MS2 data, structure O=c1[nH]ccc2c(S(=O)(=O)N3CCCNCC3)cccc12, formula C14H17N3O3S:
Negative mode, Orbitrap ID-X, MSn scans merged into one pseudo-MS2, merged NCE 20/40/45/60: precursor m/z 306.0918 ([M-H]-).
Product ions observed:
mz,intensity
306.0907,100
206.9986,12
159.0320,67
146.0243,55
144.0452,6
143.0372,41
102.0346,5
41.9982,19
